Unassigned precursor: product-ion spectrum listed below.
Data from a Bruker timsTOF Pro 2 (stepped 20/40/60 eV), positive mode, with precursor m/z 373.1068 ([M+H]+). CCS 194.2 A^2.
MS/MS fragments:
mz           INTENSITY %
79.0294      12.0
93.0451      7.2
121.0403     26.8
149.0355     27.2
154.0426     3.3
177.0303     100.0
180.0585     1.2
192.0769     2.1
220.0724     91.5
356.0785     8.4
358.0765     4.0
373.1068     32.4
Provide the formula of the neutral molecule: C18H17ClN4O3
Candidate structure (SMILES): C(=O)(c1cnc2c(c1)NC(=O)CO2)N1CCNC(c2ccccc2Cl)C1
Identified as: 7-[3-(2-chlorophenyl)piperazine-1-carbonyl]-1H,2H,3H-pyrido[2,3-b][1,4]oxazin-2-one
